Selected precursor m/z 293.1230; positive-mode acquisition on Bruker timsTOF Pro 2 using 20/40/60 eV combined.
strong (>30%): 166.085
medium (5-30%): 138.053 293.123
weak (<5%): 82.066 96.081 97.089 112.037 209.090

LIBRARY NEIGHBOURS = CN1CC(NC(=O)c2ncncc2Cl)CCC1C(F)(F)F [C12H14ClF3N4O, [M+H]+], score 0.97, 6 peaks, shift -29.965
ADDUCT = [M+H]+
FORMULA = C11H15F3N4O2
RDBE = 5
SMILES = Cc1nc(C(=O)NC2CCC(C(F)(F)F)N(C)C2)no1
